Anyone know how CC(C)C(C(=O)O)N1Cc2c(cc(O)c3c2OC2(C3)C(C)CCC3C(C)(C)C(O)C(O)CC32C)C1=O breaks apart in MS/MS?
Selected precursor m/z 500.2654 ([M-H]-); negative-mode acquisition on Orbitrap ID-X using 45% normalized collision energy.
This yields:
ProductMz  I(rel)
500.2636  8
456.2736  100
438.2634  23
420.2514  3
413.2679  4
394.2367  3
359.2206  5
354.2050  3
265.0945  6
233.1051  39
232.0972  8
231.0895  12
222.1133  2
220.0974  11
219.0897  18
190.0509  4
176.0355  6
122.0376  2
41.9984  2
